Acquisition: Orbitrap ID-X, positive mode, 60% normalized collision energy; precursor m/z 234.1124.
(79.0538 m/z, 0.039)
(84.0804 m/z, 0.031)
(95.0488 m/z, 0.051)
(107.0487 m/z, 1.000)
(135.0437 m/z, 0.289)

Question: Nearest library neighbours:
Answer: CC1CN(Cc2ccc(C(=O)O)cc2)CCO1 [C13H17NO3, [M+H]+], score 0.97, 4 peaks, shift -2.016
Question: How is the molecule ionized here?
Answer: [M+H]+
Question: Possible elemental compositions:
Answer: C13H15NO3 (-0.3 ppm), C11H17F2NS (+0.6 ppm), C6H15N7OS (-3.2 ppm), C8H16ClN5O (+3.4 ppm), C7H16N5O2P (+4.1 ppm)
Question: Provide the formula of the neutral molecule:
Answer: C13H15NO3
Question: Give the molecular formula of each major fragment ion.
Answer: 135.0437 C8H7O2+; 107.0487 C7H7O+; 95.0488 C6H7O+; 84.0804 C5H10N+; 79.0538 C6H7+
Question: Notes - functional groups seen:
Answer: carboxylic acid; lactam; benzene ring
Question: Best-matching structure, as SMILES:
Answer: O=C(O)c1ccc(CN2CCCCC2=O)cc1
